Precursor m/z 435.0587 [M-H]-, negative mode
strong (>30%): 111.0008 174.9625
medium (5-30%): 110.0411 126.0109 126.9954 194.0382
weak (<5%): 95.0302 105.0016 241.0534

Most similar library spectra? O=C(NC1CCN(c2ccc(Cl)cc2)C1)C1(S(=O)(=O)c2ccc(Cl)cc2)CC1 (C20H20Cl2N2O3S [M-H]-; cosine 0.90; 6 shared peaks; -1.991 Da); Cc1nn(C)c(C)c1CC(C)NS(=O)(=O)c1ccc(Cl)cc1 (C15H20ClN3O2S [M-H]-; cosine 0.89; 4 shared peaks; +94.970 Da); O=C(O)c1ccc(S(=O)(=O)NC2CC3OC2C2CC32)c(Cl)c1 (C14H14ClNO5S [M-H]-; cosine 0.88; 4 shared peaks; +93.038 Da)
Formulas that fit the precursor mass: C20H18ClFN2O4S (0.0 ppm), C13H14F6N4O4S (+4.5 ppm), C14H20ClF3N2O6S (-5.3 ppm); 349 CHNOPSFCl formulas within 10 ppm
Suggest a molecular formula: C20H18ClFN2O4S
SMILES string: O=C1CC(NC(=O)C2(S(=O)(=O)c3ccc(Cl)cc3)CC2)CN1c1ccccc1F
MS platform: Bruker timsTOF Pro 2
Collision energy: 60 eV
CCS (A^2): 194.4
